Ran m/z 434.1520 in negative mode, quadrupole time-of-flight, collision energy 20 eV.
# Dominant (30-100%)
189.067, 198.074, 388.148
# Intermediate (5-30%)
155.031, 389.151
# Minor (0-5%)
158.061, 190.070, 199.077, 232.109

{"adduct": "[M+HCOO]-", "formula": "C20H21F2N3O3", "fragments": "388.148 C20H20F2N3O3-, 232.109 C12H14N3O2-, 198.074 C10H10F2NO-, 189.067 C10H9N2O2-, 158.061 C10H8NO-, 155.031 C8H5F2O-", "neutral_losses": "CH2O2 (formic acid from the adduct) to 388.148", "smiles": "C(=O)(NCc1ccc(C(=O)NC)cc1)N1CCOC(c2ccc(F)c(F)c2)C1"}
